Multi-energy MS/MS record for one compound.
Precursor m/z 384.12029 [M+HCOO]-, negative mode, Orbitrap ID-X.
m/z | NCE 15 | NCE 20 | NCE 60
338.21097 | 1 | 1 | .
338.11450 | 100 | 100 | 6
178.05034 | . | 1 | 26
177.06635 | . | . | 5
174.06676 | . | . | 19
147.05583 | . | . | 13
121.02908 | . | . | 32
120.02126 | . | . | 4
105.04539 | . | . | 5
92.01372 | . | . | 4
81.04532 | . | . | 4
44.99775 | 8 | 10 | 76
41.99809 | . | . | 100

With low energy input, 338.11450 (C18H16N3O4-) is the prominent product ion; with high energy input, 41.99809 (CNO-) is.
1. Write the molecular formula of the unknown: C18H17N3O4
2. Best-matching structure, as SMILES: COC(=O)c1ccc(C(=O)NCc2ccc(-c3ccnn3C)o2)cc1
